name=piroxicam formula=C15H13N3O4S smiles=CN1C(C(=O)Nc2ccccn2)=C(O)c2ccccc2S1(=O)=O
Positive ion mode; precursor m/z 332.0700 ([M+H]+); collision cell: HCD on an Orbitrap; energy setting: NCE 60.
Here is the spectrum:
44.049(3) (C2H6N+)
78.034(2) (C5H4N+)
95.060(100) (C5H7N2+)
96.044(25)
121.040(47) (C6H5N2O+)
153.001(2) (C7H5O2S+)
